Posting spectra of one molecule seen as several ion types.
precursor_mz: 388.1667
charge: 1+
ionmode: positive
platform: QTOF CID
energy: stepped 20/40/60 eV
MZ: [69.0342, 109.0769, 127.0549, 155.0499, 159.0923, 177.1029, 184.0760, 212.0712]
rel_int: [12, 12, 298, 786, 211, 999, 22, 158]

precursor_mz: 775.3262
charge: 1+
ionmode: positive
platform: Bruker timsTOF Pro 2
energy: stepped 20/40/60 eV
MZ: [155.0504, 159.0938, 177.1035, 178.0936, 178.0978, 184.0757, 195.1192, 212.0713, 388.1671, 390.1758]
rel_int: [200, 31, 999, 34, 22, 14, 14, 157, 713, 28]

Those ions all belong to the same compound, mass 387.1594 from 388.1667 as [M+H]+; 387.1595 from 775.3262 as [2M+H]+.
FORMULA: C23H21N3O3
FRAGMENTS: from the [M+H]+ precursor, 212.0712 C13H10NO2+; 177.1029 C10H13N2O+; 159.0923 C10H11N2+; 155.0499 C11H7O+; 127.0549 C10H7+
SMILES: c1(N2CCCC2=O)ccccc1NC(=O)CNC(=O)c1ccc2ccccc2c1
